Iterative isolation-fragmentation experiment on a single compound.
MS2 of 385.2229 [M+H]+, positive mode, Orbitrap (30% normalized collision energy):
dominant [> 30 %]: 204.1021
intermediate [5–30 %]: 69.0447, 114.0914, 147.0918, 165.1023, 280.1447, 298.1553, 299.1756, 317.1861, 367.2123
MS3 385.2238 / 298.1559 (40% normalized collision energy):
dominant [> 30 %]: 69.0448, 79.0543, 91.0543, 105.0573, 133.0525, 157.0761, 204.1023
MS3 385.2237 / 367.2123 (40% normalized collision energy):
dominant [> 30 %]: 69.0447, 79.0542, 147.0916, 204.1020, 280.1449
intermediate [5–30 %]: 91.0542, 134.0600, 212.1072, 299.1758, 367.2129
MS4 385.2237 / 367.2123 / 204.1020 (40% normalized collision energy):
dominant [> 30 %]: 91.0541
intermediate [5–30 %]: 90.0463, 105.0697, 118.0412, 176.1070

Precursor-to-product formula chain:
C21H29N4O3+, minus C4H9NO gives C17H20N3O2+
C21H29N4O3+, minus H2O gives C21H27N4O2+, minus C9H13N3 gives C12H14NO2+
Candidate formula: C21H28N4O3
Q: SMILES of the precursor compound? O=C(c1ccc(CNC2CC(Cn3cccn3)CC2O)cc1)N1CCOCC1
